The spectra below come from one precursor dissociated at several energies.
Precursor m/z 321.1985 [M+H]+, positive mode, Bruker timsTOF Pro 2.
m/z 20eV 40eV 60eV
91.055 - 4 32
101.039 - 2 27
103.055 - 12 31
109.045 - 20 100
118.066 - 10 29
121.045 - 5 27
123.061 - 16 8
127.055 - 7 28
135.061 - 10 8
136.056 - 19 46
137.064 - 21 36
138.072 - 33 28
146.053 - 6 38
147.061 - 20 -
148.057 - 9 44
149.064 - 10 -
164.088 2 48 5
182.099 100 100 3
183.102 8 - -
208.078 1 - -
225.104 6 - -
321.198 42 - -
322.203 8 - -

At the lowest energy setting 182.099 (C10H13FNO+) is the base peak; at the highest, 109.045 (C7H6F+) is.
fragments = 182.099 C10H13FNO+; 164.088 C10H11FN+; 148.057 C9H7FN+; 147.061 C10H8F+; 146.053 C10H7F+; 138.072 C8H9FN+; 137.064 C8H8FN+; 136.056 C8H7FN+
formula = C18H25FN2O2
smiles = CCC1(CNC(=O)N2CCOC(c3cccc(F)c3)C2)CCC1
